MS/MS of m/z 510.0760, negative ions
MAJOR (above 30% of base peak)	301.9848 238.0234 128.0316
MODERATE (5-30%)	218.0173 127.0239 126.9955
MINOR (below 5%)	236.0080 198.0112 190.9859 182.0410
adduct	[M-H]-
neutral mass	511.0832
candidate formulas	C24H21ClF3NO4S (+0.2 ppm), C30H19ClFNO2S (+4.6 ppm), C17H26ClF3NO7PS (+4.8 ppm); 266 CHNOPSFCl formulas within 5 ppm
formula	C24H21ClF3NO4S
class	Benzenoids > Benzene and substituted derivatives > Sulfanilides
smiles	CC(c1ccc(F)cc1CCCC(=O)O)N(c1cc(F)ccc1F)S(=O)(=O)c1ccc(Cl)cc1
instrument	Orbitrap ID-X
collision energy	NCE 60%
